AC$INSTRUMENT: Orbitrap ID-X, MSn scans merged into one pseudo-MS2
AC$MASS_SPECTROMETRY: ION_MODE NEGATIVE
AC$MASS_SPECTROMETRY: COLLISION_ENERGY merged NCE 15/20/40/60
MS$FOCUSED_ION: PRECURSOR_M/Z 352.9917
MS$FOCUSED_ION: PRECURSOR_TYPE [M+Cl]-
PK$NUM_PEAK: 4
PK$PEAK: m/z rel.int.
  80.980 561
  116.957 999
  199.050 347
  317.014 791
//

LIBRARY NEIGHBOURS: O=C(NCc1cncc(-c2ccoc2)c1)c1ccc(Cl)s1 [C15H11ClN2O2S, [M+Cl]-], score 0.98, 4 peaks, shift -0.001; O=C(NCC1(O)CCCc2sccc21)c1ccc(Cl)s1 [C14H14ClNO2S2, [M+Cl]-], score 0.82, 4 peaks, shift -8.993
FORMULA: C15H11ClN2O2S
SMILES: O=C(NCc1ccnc(-c2ccco2)c1)c1ccc(Cl)s1
